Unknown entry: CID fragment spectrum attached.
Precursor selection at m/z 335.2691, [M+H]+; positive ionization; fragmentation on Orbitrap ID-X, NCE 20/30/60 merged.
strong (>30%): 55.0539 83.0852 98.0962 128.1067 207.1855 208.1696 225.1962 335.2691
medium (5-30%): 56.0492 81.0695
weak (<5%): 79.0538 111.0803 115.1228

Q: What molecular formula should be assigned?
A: C20H34N2O2
Q: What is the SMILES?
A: N(C(=O)C1CCCCC1)C1CCCCC1NC(=O)C1CCCCC1
